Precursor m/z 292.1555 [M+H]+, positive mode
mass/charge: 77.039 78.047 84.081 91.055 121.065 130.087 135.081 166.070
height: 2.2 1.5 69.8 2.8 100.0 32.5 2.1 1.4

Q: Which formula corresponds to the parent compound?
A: C16H21NO4
Q: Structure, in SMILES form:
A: COc1ccc(CCC(=O)N2CCCCC2C(=O)O)cc1
Q: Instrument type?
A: Bruker timsTOF Pro 2
Q: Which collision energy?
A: 40 eV
